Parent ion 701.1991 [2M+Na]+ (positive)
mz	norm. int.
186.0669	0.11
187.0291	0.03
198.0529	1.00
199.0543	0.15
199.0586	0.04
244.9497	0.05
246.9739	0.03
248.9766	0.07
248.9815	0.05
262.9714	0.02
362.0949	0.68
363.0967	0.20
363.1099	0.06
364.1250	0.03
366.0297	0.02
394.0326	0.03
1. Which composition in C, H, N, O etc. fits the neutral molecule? C18H17N3O2S
2. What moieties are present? amide, benzene ring, thiazole
3. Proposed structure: s1c(NC(=O)CNC(=O)Cc2ccccc2)nc2c(C)cccc12
4. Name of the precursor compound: N-{[(4-methyl-1,3-benzothiazol-2-yl)carbamoyl]methyl}-2-phenylacetamide
5. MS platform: Bruker timsTOF Pro 2
6. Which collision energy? 60 eV
7. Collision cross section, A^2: 248.8
